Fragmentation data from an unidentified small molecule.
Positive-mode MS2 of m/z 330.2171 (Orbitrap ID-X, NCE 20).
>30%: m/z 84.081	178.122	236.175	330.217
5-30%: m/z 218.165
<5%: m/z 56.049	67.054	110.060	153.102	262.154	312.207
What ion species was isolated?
[M+H]+
Molecular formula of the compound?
C19H27N3O2
Structure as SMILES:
C1C=CCC1C(=O)N1CCC(COc2ccc(C(C)(C)C)nn2)C1
